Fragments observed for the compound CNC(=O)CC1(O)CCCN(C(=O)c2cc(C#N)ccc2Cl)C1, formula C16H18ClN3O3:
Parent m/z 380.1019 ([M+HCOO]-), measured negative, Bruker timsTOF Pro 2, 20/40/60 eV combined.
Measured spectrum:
169.041(45) [C10H5N2O-]
182.048(6)
225.067(100) [C13H9N2O2-]
261.044(6) [C13H10ClN2O2-]
267.078(4) [C15H11N2O3-]
298.120(44) [C16H16N3O3-]
334.097(10) [C16H17ClN3O3-]
Ion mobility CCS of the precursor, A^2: 180.7
